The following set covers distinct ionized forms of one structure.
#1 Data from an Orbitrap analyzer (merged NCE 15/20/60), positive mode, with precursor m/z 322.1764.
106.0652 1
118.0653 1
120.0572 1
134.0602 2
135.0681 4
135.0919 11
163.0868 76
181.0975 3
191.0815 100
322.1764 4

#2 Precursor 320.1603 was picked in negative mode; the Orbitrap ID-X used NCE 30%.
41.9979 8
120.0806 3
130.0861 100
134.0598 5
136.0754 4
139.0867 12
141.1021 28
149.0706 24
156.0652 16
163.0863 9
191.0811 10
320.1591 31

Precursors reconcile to 321.1691 from 322.1764 as [M+H]+, 321.1676 from 320.1603 as [M-H]-.
FORMULA	C16H23N3O4
FRAGMENTS	from the [M-H]- precursor, 191.0811 C10H11N2O2-; 163.0863 C9H11N2O-; 156.0652 C7H10NO3-; 149.0706 C8H9N2O-; 130.0861 C6H12NO2-
SMILES	CCC(C)C(NC(=O)Cn1nc2c(cc1=O)CCCC2)C(=O)O
